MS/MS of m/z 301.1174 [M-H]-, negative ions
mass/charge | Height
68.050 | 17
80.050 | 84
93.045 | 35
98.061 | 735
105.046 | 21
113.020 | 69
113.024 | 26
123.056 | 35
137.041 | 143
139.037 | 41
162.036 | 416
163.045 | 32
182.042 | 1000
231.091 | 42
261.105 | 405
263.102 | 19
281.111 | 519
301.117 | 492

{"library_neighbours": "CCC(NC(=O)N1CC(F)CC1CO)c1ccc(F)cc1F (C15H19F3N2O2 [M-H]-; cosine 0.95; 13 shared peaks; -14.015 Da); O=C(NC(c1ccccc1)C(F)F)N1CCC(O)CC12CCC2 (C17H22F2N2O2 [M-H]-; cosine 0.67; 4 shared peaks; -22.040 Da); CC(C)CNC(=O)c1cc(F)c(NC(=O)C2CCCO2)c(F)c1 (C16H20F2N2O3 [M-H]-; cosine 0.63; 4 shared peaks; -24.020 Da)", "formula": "C14H17F3N2O2", "fragments": "281.111 C14H15F2N2O2-, 182.042 C9H6F2NO-, 98.061 C5H8NO-", "neutral_losses": "FH (hydrogen fluoride) to 281.111", "smiles": "CC(NC(=O)N1CC(F)CC1CO)c1ccc(F)cc1F", "name": "N-[(1R)-1-(2,4-difluorophenyl)ethyl]-4-fluoro-2-(hydroxymethyl)pyrrolidine-1-carboxamide", "instrument": "Bruker timsTOF Pro 2", "collision_energy": "20 eV", "ccs": "166.5"}
